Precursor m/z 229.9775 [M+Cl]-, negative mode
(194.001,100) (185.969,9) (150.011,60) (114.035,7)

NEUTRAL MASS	195.0087
CANDIDATE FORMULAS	C4H7Cl2N5 (+1.3 ppm), C8H6NO3P (-2.2 ppm), C9H6ClNO2 (-3.1 ppm); 5 CHNOPSFCl formulas within 5 ppm
FORMULA	C9H6ClNO2
PRECURSOR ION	C9H6Cl2NO2-
FRAGMENTS	194.001 C9H5ClNO2-, 150.011 C8H5ClN-, 114.035 C8H4N-
CLASS	Organoheterocyclic compounds > Indoles and derivatives
NAME	5-Chloroindole-2-carboxylic acid
SMILES	O=C(O)c1cc2cc(Cl)ccc2[nH]1
INSTRUMENT	Orbitrap ID-X
COLLISION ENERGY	NCE 15/20/60 merged
